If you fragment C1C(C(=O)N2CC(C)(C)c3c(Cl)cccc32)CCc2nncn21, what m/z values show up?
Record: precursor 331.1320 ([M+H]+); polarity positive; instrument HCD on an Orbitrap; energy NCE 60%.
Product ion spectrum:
194.073		100
166.042		40
122.071		31
131.073		23
152.026		18
182.073		15
144.081		15
159.104		14
166.006		13
96.056		13
145.089		10
117.057		7
